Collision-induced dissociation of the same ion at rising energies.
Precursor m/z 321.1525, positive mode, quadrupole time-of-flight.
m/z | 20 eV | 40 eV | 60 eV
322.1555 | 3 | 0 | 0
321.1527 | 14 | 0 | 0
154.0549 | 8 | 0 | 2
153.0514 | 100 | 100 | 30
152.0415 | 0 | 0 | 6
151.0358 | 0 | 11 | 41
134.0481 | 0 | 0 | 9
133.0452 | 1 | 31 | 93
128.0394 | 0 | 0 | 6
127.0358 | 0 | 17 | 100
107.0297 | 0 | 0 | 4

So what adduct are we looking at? [M+H]+
Write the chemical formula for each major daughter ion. 153.0514 C9H7F2+; 151.0358 C9H5F2+; 133.0452 C9H6F+
What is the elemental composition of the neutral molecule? C16H18F2N4O
Structure, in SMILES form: OC1(Cn2ccnn2)CCN(CC=Cc2ccc(F)cc2F)C1
